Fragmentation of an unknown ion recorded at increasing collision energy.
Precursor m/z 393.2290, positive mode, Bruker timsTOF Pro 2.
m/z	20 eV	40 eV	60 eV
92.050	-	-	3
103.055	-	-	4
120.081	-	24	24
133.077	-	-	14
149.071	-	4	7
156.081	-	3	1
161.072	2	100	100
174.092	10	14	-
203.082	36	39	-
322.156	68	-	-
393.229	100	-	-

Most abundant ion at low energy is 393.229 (C23H29N4O2+); at high energy it is 161.072 (C9H9N2O+).
Name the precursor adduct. [M+H]+. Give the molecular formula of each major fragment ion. 322.156 C19H20N3O2+; 203.082 C11H11N2O2+; 174.092 C11H12NO+; 161.072 C9H9N2O+; 133.077 C8H9N2+; 120.081 C8H10N+. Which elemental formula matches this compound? C23H28N4O2. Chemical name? 3-(3-methyl-2-oxo-2,3-dihydro-1H-1,3-benzodiazol-1-yl)-N-[2-phenyl-2-(pyrrolidin-1-yl)ethyl]propanamide. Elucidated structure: Cn1c(=O)n(CCC(=O)NCC(c2ccccc2)N2CCCC2)c2ccccc21.
